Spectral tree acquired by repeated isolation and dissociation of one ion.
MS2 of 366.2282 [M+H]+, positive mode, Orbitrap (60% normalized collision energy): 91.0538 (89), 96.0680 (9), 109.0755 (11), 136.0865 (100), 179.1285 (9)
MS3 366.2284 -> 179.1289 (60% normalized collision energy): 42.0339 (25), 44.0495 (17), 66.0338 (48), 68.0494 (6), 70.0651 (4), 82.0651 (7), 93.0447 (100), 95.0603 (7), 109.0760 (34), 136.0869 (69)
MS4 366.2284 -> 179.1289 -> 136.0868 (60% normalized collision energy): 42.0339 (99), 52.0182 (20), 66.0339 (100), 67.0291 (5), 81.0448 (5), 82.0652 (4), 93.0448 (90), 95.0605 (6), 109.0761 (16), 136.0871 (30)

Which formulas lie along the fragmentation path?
C21H28N5O+ -(C12H13NO)-> C9H15N4+ -(C2H5N)-> C7H10N3+
Q: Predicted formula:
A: C21H27N5O
Q: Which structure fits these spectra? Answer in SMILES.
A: C=CCCC(NC(=O)N1CCN(c2nccnc2C)CC1)c1ccccc1
